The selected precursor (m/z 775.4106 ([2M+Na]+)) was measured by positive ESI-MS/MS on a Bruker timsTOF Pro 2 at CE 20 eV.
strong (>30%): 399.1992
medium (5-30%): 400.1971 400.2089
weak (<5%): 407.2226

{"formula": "C19H28N4O4", "precursor_ion": "C38H56N8NaO8+"}
